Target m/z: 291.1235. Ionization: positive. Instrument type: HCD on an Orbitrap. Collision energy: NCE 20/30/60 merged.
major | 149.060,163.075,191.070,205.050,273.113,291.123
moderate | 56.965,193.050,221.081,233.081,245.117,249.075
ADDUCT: [M+H-H2O]+
CANDIDATE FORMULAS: C17H24OS2 (-0.2 ppm), C14H20ClF3N2 (+0.3 ppm), C16H20O6 (+2.6 ppm), C11H22Cl2N6 (-4.9 ppm); 20 CHNOPSFCl formulas within 5 ppm
FORMULA: C16H20O6
FRAGMENTS: 273.113 C16H17O4+, 245.117 C15H17O3+, 233.081 C13H13O4+, 221.081 C12H13O4+, 205.050 C11H9O4+, 191.070 C11H11O3+, 163.075 C10H11O2+, 149.060 C9H9O2+
SMILES: COc1cc(OC)c2c(=O)oc(CC(O)CC(C)O)cc2c1
